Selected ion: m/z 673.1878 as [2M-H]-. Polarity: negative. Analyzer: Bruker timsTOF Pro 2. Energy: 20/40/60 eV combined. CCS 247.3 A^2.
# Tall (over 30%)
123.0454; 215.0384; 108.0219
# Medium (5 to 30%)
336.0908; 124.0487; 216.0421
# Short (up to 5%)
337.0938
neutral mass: 337.0984
formula: C16H19NO5S
precursor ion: C32H37N2O10S2-
smiles: COc1ccc(OCCS(=O)(=O)N(C)c2ccc(O)cc2)cc1
name: N-(4-hydroxyphenyl)-2-(4-methoxyphenoxy)-N-methylethane-1-sulfonamide
